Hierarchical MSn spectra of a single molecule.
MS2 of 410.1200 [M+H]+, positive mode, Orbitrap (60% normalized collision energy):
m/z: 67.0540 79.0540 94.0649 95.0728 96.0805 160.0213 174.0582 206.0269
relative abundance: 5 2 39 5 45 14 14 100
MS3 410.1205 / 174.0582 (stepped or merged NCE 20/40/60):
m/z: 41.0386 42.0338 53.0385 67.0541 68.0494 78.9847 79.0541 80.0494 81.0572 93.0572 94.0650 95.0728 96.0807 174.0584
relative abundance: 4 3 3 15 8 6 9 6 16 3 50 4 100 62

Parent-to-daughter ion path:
C18H24N3O4S2+, minus C11H12N2O2S gives C7H12NO2S+
Identify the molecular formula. C18H23N3O4S2. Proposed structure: COC1(CNC(=O)c2csc(-c3ccccc3)n2)CCN(S(C)(=O)=O)CC1.
